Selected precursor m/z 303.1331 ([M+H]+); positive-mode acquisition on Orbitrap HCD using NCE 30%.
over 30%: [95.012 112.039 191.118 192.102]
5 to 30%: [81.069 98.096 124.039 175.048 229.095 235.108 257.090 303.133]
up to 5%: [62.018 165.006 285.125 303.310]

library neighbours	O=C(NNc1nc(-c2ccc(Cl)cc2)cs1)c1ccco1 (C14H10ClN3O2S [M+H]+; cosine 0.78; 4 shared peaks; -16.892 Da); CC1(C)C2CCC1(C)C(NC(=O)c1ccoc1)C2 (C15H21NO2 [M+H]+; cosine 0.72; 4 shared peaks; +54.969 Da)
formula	C16H18N2O4
fragments	235.108 C12H15N2O3+, 192.102 C11H14NO2+, 191.118 C11H15N2O+, 124.039 C6H6NO2+, 112.039 C5H6NO2+, 98.096 C6H12N+, 95.012 C5H3O2+, 81.069 C6H9+
groups	amide, furan
smiles	c1coc(C(=O)NC2CCCCC2NC(=O)c2ccco2)c1
